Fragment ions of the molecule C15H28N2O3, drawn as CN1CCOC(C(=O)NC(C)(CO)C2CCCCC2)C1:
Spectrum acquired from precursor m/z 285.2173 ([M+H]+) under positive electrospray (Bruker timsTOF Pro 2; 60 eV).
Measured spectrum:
- 70.067 / 19 <C4H8N+>
- 72.082 / 11 <C4H10N+>
- 77.040 / 4
- 79.055 / 23 <C6H7+>
- 81.071 / 46 <C6H9+>
- 83.087 / 3 <C6H11+>
- 85.053 / 3 <C4H7NO+>
- 95.087 / 2 <C7H11+>
- 100.077 / 100 <C5H10NO+>
